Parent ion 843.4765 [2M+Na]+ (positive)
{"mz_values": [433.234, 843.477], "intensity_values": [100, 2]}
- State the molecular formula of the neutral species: C22H30N6O2
- Instrument: Bruker timsTOF Pro 2
- Collision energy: 20 eV
- CCS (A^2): 282.9
